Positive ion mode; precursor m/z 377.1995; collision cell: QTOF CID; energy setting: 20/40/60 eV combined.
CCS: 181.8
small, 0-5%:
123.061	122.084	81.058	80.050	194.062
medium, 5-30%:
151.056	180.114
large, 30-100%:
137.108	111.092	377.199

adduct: [M+H]+
formula: C19H25FN4O3
smiles: Cc1nn(C)c(C)c1C(C)NC(=O)NCCc1cc(F)cc2c1OCOC2
